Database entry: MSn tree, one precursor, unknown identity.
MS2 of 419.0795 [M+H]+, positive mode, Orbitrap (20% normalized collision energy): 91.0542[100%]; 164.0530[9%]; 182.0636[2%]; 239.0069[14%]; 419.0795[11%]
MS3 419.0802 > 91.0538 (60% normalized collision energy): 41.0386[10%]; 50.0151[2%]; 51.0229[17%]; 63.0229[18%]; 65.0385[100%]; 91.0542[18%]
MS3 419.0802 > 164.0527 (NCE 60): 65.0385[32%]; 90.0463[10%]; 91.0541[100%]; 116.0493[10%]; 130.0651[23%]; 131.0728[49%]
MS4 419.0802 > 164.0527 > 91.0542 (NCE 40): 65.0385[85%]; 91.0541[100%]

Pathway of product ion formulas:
C20H24BrN2OS+ -(C13H17BrN2OS)-> C7H7+
C20H24BrN2OS+ -(C11H14BrNO)-> C9H10NS+ -(C2H3NS)-> C7H7+
formula	C20H23BrN2OS
smiles	c1ccccc1CN(C)C(=S)NC(=O)c1ccc(C(C)(C)C)c(Br)c1
